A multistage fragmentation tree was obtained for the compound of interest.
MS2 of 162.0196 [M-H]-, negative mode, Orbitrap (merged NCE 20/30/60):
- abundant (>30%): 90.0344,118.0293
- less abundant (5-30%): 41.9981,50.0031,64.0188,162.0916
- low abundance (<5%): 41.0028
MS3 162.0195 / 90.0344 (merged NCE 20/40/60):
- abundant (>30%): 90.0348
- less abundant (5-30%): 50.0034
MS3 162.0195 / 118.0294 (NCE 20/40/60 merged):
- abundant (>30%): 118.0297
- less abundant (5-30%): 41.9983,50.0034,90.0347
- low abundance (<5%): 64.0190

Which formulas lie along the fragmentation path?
C8H4NO3-, minus C2O3 gives C6H4N-
C8H4NO3-, minus CO2 gives C7H4NO-
Candidate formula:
C8H5NO3
Structure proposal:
c1ccc2c(C(=O)O)onc2c1
